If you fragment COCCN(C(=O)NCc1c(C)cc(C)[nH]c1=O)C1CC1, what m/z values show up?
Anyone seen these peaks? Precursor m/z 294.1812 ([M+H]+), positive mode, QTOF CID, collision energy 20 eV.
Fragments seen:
# Mass	norm. int. [%]	ion
84.0812	5	C5H10N+
116.1076	61	C6H14NO+
124.0761	3	C7H10NO+
136.0765	100	C8H10NO+
159.1136	5	C7H15N2O2+
179.0823	34	C9H11N2O2+
294.1817	3	C15H24N3O3+
Ion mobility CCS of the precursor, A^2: 168.8
